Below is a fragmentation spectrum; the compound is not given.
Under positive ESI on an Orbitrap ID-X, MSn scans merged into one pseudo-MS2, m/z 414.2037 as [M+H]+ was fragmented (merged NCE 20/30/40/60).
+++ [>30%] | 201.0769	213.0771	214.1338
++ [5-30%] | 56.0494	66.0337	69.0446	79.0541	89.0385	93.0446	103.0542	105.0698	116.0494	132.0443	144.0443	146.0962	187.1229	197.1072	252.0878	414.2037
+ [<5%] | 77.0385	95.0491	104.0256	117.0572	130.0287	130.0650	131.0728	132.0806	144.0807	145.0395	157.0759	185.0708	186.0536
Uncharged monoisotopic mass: 413.1964. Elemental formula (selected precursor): C23H24N7O+. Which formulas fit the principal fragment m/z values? 214.1338 C13H16N3+, 213.0771 C11H9N4O+, 201.0769 C10H9N4O+. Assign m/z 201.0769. C10H9N4O+. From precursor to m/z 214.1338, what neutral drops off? C10H8N4O. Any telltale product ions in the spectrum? 77.0385 = phenyl. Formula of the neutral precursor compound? C23H23N7O. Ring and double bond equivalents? 16. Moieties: benzene ring; pyrazole; pyrimidine. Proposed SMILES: c1cccc2c1c(=O)n(C)c1nnc(CNc3cnn(-c4cc(C)ccc4C)c3C)n21.
